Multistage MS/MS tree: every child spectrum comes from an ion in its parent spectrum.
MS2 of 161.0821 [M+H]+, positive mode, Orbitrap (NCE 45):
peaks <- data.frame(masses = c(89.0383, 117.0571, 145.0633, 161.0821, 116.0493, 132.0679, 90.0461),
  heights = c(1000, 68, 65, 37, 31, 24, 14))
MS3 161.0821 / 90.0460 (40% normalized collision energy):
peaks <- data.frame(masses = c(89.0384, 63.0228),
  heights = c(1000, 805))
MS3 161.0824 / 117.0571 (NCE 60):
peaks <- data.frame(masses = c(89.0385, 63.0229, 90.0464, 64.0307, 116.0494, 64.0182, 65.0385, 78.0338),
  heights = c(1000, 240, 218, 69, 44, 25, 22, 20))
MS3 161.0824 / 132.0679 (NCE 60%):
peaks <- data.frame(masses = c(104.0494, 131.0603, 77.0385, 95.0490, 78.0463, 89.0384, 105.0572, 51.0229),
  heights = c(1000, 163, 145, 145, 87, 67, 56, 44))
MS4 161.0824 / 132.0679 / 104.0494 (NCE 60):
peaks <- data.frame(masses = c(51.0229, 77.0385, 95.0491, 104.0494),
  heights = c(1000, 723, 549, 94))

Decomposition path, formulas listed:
C8H9N4+, minus H2N3 gives C8H7N+
C8H9N4+, minus HN2 gives C8H8N2+, minus CH2N gives C7H6N+
formula	C8H8N4
smiles	NNc1nncc2ccccc12
name	hydralazine
reported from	Achillea pseudopectinata, Achillea odorata
